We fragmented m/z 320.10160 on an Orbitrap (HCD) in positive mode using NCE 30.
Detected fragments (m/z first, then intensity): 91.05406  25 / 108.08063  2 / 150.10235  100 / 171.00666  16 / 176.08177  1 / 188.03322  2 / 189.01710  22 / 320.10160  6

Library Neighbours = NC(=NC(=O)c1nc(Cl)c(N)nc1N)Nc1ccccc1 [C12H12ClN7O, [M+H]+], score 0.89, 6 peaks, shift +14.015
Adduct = [M+H]+
Neutral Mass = 319.0948
Candidate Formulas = C13H14ClN7O (-1.6 ppm), C8H14ClF4N7 (+2.5 ppm), C11H18N3O6P (+3.1 ppm), C9H15FN7O3P (-4.6 ppm), C10H14FN5O6 (+4.7 ppm); 33 CHNOPSFCl formulas within 5 ppm
Formula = C13H14ClN7O
Fragments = 171.00666 C5H4ClN4O+; 150.10235 C8H12N3+; 91.05406 C7H7+
Class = Diazines / Pyrazines
Groups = amide; guanidine; benzene ring; aryl chloride
Smiles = c1cccc(CN=C(N)NC(=O)c2nc(Cl)c(N)nc2N)c1
Name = Benzamil
